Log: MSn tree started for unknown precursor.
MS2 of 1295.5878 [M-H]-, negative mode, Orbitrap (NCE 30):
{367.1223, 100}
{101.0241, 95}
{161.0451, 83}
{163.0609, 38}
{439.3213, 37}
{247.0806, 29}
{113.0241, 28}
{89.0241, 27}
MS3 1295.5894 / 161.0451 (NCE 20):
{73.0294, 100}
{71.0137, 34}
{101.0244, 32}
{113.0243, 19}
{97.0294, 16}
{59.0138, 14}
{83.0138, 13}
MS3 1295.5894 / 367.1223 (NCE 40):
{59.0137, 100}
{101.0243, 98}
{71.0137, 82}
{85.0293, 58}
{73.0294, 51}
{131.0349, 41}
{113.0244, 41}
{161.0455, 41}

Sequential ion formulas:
C60H95O30-, minus C54H86O25 gives C6H9O5-
C60H95O30-, minus C46H72O19 gives C14H23O11-
Q: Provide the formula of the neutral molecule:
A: C60H96O30
Q: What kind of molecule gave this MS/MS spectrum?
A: Lipids and lipid-like molecules > Prenol lipids > Terpene glycosides
Q: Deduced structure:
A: CC1OC(OC2C(CO)OC(OCC3OC(OC(=O)C45CCC(C)(C)CC4C4=CCC6C7(C)CC(O)C(OC8OC(CO)C(O)C(O)C8O)C(C)(C(=O)O)C7CCC6(C)C4(C)CC5)C(OC4OC(CO)C(O)C(O)C4O)C(O)C3O)C(O)C2O)C(O)C(O)C1O
